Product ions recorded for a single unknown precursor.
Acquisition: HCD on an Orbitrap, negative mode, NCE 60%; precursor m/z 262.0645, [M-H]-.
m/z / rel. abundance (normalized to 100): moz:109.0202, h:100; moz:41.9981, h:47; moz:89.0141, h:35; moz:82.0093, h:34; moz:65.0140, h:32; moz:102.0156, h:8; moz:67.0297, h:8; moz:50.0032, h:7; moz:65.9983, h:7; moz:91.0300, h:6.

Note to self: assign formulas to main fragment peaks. 91.0300 C5H3N2-; 89.0141 C5HN2-; 67.0297 C3H3N2-; 65.0140 C3HN2-; 41.9981 CNO-
Candidate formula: C9H11F2N3O4
How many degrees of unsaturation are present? 5
Q: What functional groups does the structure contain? alcohol, pyrimidine
Give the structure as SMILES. Nc1ccn(C2OC(CO)C(O)C2(F)F)c(=O)n1
Identified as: gemcitabine
